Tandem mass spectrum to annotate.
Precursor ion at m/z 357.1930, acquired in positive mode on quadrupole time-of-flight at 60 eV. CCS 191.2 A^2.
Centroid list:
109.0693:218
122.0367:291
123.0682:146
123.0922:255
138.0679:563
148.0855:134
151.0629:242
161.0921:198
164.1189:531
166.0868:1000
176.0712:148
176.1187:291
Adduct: [M+H]+
Neutral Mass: 356.1848
Precursor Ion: C19H25N4O3+
Fragments: 176.1187 C10H14N3+, 166.0868 C9H12NO2+, 164.1189 C9H14N3+
Formula: C19H24N4O3
Rdbe: 10
Groups: lactam; methoxy; aniline nitrogen; benzene ring; pyrimidine
Name: 1-(3,5-dimethoxyphenyl)-3-[(4,6-dimethylpyrimidin-2-yl)(methyl)amino]pyrrolidin-2-one
Smiles: COc1cc(OC)cc(N2CCC(N(C)c3nc(C)cc(C)n3)C2=O)c1
